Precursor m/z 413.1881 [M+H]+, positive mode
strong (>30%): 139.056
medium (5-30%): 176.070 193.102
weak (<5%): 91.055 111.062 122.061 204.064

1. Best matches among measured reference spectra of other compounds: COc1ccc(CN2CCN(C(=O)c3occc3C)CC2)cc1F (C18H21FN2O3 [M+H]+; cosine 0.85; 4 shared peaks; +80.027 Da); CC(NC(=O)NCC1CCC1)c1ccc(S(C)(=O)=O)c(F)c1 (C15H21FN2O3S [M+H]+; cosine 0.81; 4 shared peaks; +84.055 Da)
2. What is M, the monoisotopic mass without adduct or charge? 412.1798
3. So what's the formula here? C23H25FN2O4
4. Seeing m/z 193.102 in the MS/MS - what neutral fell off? C11H12N2O3
5. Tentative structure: CC(NC(=O)CN1C(=O)CCOc2ccccc21)c1ccc(OCC2CC2)c(F)c1
6. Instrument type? Bruker timsTOF Pro 2
7. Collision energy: 40 eV
8. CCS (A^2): 287.5
